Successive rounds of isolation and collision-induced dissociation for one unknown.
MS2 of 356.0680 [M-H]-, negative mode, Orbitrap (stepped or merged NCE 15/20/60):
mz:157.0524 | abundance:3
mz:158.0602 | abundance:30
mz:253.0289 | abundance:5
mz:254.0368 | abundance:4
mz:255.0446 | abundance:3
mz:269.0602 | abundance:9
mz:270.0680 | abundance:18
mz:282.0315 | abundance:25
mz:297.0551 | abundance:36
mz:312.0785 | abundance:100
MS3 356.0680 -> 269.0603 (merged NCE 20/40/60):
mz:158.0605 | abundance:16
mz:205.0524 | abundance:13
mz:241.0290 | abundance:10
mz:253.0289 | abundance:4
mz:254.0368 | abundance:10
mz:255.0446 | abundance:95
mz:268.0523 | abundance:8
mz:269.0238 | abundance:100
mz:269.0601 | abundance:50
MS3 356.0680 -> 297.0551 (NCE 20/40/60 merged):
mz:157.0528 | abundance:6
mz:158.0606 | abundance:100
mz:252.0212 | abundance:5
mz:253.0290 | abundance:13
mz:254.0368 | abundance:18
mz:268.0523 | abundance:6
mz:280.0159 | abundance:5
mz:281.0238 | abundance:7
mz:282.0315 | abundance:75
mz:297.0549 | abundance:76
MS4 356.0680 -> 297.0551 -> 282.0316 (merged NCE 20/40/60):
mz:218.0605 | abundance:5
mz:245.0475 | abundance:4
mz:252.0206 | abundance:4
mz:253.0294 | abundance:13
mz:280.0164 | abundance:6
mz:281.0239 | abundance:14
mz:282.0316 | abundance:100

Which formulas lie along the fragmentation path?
C19H15ClNO4- -(C2H3O2)-> C17H12ClNO2- -(CH3)-> C16H9ClNO2-
1. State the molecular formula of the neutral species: C19H16ClNO4
2. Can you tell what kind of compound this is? Indoles and derivatives / Benzoylindoles
3. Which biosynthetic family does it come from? Alkaloids > Tryptophan alkaloids > Carboline alkaloids
4. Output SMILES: COc1ccc2c(c1)c(CC(=O)O)c(C)n2C(=O)c1ccc(Cl)cc1
5. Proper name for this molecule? indomethacin
6. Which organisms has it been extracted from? Penicillium purpurogenum, Penicillium chrysogenum
